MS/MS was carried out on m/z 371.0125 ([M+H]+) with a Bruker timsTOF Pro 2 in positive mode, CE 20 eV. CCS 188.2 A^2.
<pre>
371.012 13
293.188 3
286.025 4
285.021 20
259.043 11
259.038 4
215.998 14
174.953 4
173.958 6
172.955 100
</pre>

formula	C14H12Cl2N4O2S
precursor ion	C14H13Cl2N4O2S+
smiles	O=C(c1cc(Cl)cc(Cl)c1)N1CCN(C(=O)c2cnns2)CC1
